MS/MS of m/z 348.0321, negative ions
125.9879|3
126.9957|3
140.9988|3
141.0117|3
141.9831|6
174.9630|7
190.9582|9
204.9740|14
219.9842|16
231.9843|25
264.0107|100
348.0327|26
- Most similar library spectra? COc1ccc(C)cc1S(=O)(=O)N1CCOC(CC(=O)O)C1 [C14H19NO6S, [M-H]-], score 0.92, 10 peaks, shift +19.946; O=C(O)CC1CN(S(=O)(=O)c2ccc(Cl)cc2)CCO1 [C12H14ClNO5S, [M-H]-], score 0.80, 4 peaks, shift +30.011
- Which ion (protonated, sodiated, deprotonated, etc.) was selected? [M-H]-
- Formula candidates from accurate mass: C11H16Cl2F3N3S (-0.1 ppm), C13H16ClNO6S (+2.0 ppm), C12H5F2N7O4 (+6.5 ppm), C13H13ClFNO7 (+8.4 ppm); 117 CHNOPSFCl formulas within 10 ppm
- Give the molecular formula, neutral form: C13H16ClNO6S
- What's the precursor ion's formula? C13H15ClNO6S-
- Major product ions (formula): 264.0107 C9H11ClNO4S-; 231.9843 C8H7ClNO3S-; 219.9842 C7H7ClNO3S-
- What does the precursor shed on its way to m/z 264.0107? C4H4O2
- Can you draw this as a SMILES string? c1(OC)cc(Cl)ccc1S(=O)(=O)N1CCOC(CC(=O)O)C1
- Which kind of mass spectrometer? Bruker timsTOF Pro 2
- Collision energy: 20/40/60 eV combined
- CCS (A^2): 174.2
